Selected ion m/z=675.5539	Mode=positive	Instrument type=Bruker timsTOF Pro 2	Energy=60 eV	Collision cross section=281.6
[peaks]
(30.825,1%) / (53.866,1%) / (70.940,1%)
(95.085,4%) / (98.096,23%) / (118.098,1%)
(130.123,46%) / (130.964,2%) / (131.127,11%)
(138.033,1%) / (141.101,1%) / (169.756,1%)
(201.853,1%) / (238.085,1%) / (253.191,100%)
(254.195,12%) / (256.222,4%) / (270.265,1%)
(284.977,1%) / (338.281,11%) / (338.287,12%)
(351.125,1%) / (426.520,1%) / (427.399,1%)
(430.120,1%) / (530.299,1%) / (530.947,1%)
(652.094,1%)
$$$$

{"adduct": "[2M+H]+", "neutral_mass": "337.2729", "formula": "C19H35N3O2", "precursor_ion": "C38H71N6O4+", "smiles": "O=C(NC1CCC(N2CCCCC2)CC1)NC1CCCCC1CO"}
